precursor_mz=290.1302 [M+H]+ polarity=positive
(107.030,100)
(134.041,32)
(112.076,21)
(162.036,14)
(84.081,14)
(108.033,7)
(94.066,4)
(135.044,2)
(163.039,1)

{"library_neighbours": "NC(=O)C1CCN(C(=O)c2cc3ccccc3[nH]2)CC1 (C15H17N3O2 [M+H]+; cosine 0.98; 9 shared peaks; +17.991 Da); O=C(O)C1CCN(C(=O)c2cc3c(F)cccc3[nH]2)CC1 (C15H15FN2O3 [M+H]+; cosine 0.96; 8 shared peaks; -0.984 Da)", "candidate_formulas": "C7H18ClF2N7O (-0.1 ppm), C15H16FN3O2 (+0.9 ppm), C18H15N3O (+4.9 ppm), C8H21F2N5S2 (+7.9 ppm); 26 CHNOPSFCl formulas within 10 ppm", "formula": "C15H16FN3O2", "fragments": "162.036 C9H5FNO+; 134.041 C8H5FN+; 112.076 C6H10NO+; 94.066 C6H8N+; 84.081 C5H10N+", "groups": "amide; benzene ring; indole; piperidine; aryl fluoride", "smiles": "NC(=O)C1CCN(C(=O)c2cc3c(F)cccc3[nH]2)CC1", "instrument": "Bruker timsTOF Pro 2", "collision_energy": "60 eV", "ccs": "165.5"}
